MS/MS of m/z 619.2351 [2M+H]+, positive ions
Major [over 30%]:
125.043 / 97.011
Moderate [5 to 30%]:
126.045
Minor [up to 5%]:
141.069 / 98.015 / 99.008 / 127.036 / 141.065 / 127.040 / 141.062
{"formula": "C14H19N3O3S", "fragments": "125.043 C7H9S+; 97.011 C5H5S+", "rdbe": "7", "groups": "amide; thiophene", "smiles": "C=CCNC(=O)C(=O)NCC(=O)NC(CC)c1cccs1", "instrument": "Bruker timsTOF Pro 2", "collision_energy": "60 eV", "ccs": "239.8"}
